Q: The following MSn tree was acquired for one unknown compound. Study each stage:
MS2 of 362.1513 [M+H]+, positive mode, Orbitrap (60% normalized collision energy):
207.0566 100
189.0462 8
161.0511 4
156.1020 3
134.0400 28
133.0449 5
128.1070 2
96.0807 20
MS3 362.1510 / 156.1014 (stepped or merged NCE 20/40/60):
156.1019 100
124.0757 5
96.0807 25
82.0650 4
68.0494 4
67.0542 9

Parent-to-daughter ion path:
C18H21FN3O4+, minus C10H7FN2O2 gives C8H14NO2+
Question: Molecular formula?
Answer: C18H20FN3O4
Question: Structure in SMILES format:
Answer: COCC1(C(=O)O)CCN(C(=O)c2cc(-c3ccc(F)cc3)n[nH]2)CC1
